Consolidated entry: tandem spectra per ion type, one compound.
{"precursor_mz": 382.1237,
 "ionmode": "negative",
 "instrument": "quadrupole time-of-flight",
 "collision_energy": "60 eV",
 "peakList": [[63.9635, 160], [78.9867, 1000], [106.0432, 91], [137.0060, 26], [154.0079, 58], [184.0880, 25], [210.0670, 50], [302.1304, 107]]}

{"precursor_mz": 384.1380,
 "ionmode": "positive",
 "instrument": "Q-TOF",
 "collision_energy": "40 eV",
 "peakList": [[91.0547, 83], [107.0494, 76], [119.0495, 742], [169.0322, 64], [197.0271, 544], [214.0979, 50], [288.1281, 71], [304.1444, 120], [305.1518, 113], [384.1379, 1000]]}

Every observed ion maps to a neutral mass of 383.1310 from 382.1237 as [M-H]-; 383.1307 from 384.1380 as [M+H]+.
Formula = C20H21N3O3S
Fragments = from the [M-H]- precursor, 302.1304 C19H16N3O-; 78.9867 CH3O2S-; 63.9635 O2S-
Smiles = Cc1cc(C)n(-c2cccc(NC(=O)c3cc(S(C)(=O)=O)ccc3C)c2)n1
